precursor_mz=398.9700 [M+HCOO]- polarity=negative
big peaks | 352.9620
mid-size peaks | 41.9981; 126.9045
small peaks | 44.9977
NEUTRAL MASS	353.9713
FORMULA	C9H11IN2O5
FRAGMENTS	126.9045 I-; 41.9981 CNO-
DIAGNOSTIC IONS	126.9045 = iodide, 41.9981 = cyanate
NAME	idoxuridine
SMILES	c1(=O)[nH]c(=O)c(I)cn1C1CC(O)C(CO)O1
INSTRUMENT	Orbitrap ID-X
COLLISION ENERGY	NCE 15/20/60 merged
